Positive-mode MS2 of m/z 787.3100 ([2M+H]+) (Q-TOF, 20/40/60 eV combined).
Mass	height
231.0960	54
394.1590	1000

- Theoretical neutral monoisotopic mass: 393.1511
- Neutral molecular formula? C22H23N3O2S
- Key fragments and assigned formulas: 231.0960 C13H15N2S+
- Structure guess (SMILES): Cc1sc(NC(=O)C23CC4CC(C(=O)N2)C3C4)nc1-c1ccc2c(c1)CCC2
